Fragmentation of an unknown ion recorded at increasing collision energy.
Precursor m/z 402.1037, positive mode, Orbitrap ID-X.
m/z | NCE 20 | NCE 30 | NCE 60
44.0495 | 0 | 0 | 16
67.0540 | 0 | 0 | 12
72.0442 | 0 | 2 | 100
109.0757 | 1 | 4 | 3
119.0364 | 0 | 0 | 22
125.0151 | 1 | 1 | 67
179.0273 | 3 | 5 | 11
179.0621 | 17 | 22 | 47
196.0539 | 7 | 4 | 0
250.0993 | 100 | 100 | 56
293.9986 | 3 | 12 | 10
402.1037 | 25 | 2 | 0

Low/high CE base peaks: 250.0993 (C14H17ClNO+) / 72.0442 (C3H6NO+).
Which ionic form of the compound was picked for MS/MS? [M+H]+. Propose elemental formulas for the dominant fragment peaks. 250.0993 C14H17ClNO+; 179.0621 C11H12Cl+; 179.0273 C8H7N2OS+; 125.0151 C7H6Cl+; 72.0442 C3H6NO+; 67.0540 C5H7+; 44.0495 C2H6N+. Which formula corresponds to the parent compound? C20H20ClN3O2S. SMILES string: O=C(NCCn1cnc2ccsc2c1=O)C1(c2ccc(Cl)cc2)CCCC1.
